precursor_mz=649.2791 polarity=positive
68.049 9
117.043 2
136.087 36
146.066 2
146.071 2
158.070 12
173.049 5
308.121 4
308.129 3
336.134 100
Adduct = [2M+Na]+
Formula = C15H16FN7
Groups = tertiary amine, benzene ring, pyrazole, aryl fluoride
Name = 1-(2-fluoro-5-methylphenyl)-5-{[3-(1H-pyrazol-1-yl)azetidin-1-yl]methyl}-1H-1,2,3,4-tetrazole
Smiles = Cc1ccc(F)c(-n2nnnc2CN2CC(n3cccn3)C2)c1
Instrument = Bruker timsTOF Pro 2
Collision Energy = 40 eV
Ccs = 247.6
